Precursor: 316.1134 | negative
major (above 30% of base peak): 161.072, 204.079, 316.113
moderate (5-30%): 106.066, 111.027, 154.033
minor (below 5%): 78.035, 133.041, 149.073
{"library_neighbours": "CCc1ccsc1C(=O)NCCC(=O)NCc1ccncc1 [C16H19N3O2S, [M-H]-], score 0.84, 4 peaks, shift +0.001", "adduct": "[M-H]-", "candidate_formulas": "C16H19N3O2S (+2.8 ppm), C11H20ClN7S (+5.5 ppm), C17H20NO3P (+8.2 ppm), C12H23Cl2F2N3 (-9.6 ppm), C21H19NS (-9.9 ppm); 49 CHNOPSFCl formulas within 10 ppm", "formula": "C16H19N3O2S", "precursor_ion": "C16H18N3O2S-", "fragments": "204.079 C10H10N3O2-; 161.072 C9H9N2O-; 154.033 C7H8NOS-; 149.073 C8H9N2O-; 111.027 C6H7S-", "smiles": "CCc1ccsc1C(=O)NCCC(=O)NCc1cccnc1", "instrument": "Bruker timsTOF Pro 2", "collision_energy": "20/40/60 eV combined", "ccs": "174.6"}
